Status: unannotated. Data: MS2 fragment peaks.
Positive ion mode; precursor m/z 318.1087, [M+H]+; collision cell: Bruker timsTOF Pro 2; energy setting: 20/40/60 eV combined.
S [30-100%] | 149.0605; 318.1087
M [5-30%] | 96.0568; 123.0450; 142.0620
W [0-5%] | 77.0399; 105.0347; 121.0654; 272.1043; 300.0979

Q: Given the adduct [M+H]+, what is the neutral mass? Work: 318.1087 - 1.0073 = 317.1014 Da.
10 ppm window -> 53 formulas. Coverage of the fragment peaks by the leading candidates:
C15H15N3O5 +0.8 ppm, 100%
C12H16FN3O6 -2.8 ppm, 100%
C10H16ClN7O3 +3.5 ppm, 100%
C9H16N7O4P +4.1 ppm, 100%
C13H20NO6P -4.4 ppm, 100%
Tied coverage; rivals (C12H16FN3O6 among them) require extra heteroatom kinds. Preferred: C15H15N3O5, +0.8 ppm, RDBE 10.
Taking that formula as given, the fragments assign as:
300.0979 C15H14N3O4+, loss of water (H2O)
149.0605 C9H9O2+, loss of C6H7N3O3
142.0620 C5H8N3O2+, loss of C10H8O3
123.0450 C7H7O2+, loss of C8H9N3O3
121.0654 C8H9O+, loss of C7H7N3O4
96.0568 C4H6N3+, loss of C11H10O5
77.0399 C6H5+, loss of C9H11N3O5; phenyl
Putative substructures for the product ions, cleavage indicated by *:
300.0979 *C(=O)Cn1ccc(NC(=O)Cc2ccc3c(c2)OCCO3)n1
149.0605 *Cc1ccc2c(c1)OCCO2
142.0620 *Nc1ccn(CC(=O)O)n1
96.0568 *Cn1ccc(N*)n1
The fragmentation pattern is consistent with O=C(O)Cn1ccc(NC(=O)Cc2ccc3c(c2)OCCO3)n1, formula C15H15N3O5.
